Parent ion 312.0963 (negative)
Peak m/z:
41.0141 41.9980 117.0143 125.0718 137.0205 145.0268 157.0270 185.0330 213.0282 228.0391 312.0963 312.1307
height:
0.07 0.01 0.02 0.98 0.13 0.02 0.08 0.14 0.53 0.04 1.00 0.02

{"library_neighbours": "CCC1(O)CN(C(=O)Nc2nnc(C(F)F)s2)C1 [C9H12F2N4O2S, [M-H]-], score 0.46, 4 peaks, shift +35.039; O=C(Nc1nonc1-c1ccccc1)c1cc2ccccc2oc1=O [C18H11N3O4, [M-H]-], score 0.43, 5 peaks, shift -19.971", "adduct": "[M-H]-", "formula": "C14H14F3N3O2", "precursor_ion": "C14H13F3N3O2-", "fragments": "213.0282 C9H4F3N2O-; 185.0330 C8H4F3N2-; 41.0141 CHN2-", "groups": "amide; benzene ring; trifluoromethyl", "smiles": "c1cc(C(F)(F)F)ccc1-c1nnc(NC(=O)CCCC)o1", "instrument": "Orbitrap ID-X", "collision_energy": "NCE 20/30/45/60 merged"}
